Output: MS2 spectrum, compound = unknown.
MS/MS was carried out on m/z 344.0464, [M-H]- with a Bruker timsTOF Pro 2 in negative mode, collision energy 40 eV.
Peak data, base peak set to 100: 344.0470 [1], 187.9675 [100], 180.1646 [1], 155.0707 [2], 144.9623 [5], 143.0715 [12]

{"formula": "C15H17Cl2NO4", "smiles": "Clc1cc(Cl)cc(C(=O)NCC(C(=O)O)C2CCOCC2)c1"}
